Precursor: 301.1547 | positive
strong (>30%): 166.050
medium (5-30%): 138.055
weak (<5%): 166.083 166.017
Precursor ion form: [M+H]+
Formula: C17H20N2O3
Exercise: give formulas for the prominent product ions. 166.050 C8H8NO3+; 138.055 C7H8NO2+
Instrument: Orbitrap ID-X
Collision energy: NCE 20%
